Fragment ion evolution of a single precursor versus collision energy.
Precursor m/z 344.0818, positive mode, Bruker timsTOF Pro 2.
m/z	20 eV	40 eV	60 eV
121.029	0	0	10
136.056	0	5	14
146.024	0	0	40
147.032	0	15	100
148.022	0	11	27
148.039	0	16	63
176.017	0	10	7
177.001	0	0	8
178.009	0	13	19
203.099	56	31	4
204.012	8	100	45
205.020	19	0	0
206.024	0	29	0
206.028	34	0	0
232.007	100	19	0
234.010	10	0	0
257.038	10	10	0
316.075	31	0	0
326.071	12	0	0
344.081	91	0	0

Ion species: [M+H]+
Annotate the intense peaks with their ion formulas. 326.071 C15H12N5O2S+, 232.007 C11H6NO3S+, 206.028 C10H8NO2S+, 204.012 C10H6NO2S+, 176.017 C9H6NOS+, 148.022 C8H6NS+
From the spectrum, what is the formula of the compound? C15H13N5O3S
Annotation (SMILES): Cc1c(NC(=O)c2cnc(-c3ccc4c(c3)OCO4)s2)nnn1C
Which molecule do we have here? 2-(1,3-dioxaindan-5-yl)-N-(1,5-dimethyl-1H-1,2,3-triazol-4-yl)-1,3-thiazole-5-carboxamide
